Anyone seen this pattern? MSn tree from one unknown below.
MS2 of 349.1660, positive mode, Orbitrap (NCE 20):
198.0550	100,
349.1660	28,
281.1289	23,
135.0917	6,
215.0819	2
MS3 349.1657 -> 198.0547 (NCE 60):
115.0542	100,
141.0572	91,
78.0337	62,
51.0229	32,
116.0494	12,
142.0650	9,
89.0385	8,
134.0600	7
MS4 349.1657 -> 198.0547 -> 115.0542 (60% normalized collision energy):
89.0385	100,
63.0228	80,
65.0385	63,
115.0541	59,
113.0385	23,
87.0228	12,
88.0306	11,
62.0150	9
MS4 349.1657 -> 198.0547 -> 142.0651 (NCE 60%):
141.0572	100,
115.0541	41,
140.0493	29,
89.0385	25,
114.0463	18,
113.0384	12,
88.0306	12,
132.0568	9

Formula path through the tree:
C20H21N4O2+ -(C8H13N3)-> C12H8NO2+ -(C2O2)-> C10H8N+
Adduct	[M+H]+
Formula	C20H20N4O2
Smiles	O=C(NC1CC(Cn2cccn2)C1)c1ccc(Oc2cccnc2)cc1
